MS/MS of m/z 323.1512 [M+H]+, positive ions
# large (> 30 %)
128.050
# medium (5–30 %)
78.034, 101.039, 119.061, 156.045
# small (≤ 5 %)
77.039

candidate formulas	C11H23F4N2O2P (+1.9 ppm), C18H18N4O2 (+2.9 ppm), C13H18F4N4O (+7.0 ppm), C11H23FN6S2 (+9.2 ppm); 38 CHNOPSFCl formulas within 10 ppm
formula	C18H18N4O2
fragments	156.045 C10H6NO+; 128.050 C9H6N+; 119.061 C7H7N2+; 78.034 C5H4N+; 77.039 C6H5+
diagnostic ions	77.039 = phenyl
groups	amide, methoxy, benzene ring, pyridine, pyrrolidine, imidazole
smiles	COC1CC(c2ncc[nH]2)N(C(=O)c2ccc3ncccc3c2)C1
name	6-[(4R)-2-(1H-imidazol-2-yl)-4-methoxypyrrolidine-1-carbonyl]quinoline
instrument	Bruker timsTOF Pro 2
collision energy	60 eV
ccs	179.1
